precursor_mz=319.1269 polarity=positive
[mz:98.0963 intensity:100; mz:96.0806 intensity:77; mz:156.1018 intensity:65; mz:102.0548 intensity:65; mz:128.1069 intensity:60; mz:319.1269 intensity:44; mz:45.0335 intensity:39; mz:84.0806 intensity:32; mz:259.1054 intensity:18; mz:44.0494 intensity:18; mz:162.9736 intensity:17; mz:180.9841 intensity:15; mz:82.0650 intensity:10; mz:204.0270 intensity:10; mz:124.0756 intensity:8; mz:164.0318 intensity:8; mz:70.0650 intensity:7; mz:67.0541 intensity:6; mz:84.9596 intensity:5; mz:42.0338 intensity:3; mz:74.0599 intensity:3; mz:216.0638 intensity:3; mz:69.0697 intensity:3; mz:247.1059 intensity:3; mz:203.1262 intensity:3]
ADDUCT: [M+H]+
CANDIDATE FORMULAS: C10H23ClN2O7 (+0.8 ppm), C14H17F3N2O3 (+1.6 ppm), C20H18N2S (+1.7 ppm), C13H22ClF3O3 (-4.2 ppm), C8H18F3N6O2P (+4.8 ppm); 26 CHNOPSFCl formulas within 5 ppm
FORMULA: C14H17F3N2O3
SMILES: COCC(=O)N1CCC(COc2cccc(C(F)(F)F)n2)C1
INSTRUMENT: Orbitrap ID-X
COLLISION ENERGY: NCE 30
